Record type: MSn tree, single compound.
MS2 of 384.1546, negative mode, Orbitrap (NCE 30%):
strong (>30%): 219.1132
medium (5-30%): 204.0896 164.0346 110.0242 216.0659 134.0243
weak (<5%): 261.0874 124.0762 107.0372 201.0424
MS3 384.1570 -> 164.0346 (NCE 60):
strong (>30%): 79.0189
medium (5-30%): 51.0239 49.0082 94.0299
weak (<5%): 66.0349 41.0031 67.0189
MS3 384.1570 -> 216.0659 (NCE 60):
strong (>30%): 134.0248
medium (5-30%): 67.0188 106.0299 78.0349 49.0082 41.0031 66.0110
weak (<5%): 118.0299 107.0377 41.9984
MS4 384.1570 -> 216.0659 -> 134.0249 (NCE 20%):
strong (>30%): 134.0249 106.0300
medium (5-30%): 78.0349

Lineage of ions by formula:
C20H22N3O5- -(C12H16N2O2)-> C8H6NO3-
C20H22N3O5- -(C8H12N2O2)-> C12H10NO3- -(C5H6O)-> C7H4NO2-
ADDUCT	[M-H]-
FORMULA	C20H23N3O5
SMILES	COc1ccc(NC(=O)C2CCCN2C(=O)C(C)NC(=O)c2ccco2)cc1
